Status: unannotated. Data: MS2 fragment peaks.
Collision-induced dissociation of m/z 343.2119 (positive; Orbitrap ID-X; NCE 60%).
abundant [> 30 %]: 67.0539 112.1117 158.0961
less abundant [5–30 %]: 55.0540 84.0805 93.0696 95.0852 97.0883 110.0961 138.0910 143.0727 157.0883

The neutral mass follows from [M+H]+ as 343.2119 - 1.0073 = 342.2046 Da.
Only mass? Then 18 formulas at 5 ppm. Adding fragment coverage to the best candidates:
C12H23FN10O +1.7 ppm, 100%
C19H26N4O2 -2.8 ppm, 100%
C17H25F3N4 +4.4 ppm, 95%
Rather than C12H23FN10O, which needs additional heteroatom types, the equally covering C19H26N4O2 is selected (-2.8 ppm, RDBE 9).
Given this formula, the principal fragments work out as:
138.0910 C8H12NO+, loss of C11H15N3O
112.1117 C7H14N+, loss of C12H13N3O2
110.0961 C7H12N+, loss of C12H15N3O2
95.0852 C7H11+, loss of C12H16N4O2
84.0805 C5H10N+, loss of C14H17N3O2
67.0539 C5H7+, loss of C14H20N4O2
55.0540 C4H7+, loss of C15H20N4O2
Substructure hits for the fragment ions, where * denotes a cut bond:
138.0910 *C(=O)N1CCCC1C(*)(C)C
112.1117 *N1CCCC1C(*)(C)C
110.0961 *N1CCCC1C(*)(C)C
Candidate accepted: Cc1ccc(-n2nnc(CC(=O)N3CCCC3C(C)(C)O)c2C)cc1, C19H26N4O2.
